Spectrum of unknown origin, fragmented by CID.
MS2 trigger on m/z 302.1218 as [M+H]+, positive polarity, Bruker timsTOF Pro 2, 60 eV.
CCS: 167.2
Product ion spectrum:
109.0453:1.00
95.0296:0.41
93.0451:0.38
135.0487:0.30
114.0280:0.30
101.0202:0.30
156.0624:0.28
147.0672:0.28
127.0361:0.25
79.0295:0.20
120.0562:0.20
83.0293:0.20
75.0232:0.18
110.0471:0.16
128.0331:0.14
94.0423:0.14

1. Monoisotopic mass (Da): 301.1139
2. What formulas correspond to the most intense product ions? 114.0280 C6H4F2+, 109.0453 C7H6F+, 95.0296 C6H4F+
3. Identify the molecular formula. C15H13F2N5
4. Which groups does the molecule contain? aniline nitrogen, nitrile, benzene ring, piperazine, aryl fluoride
5. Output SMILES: N#Cc1nccnc1N1CCN(c2cc(F)ccc2F)CC1
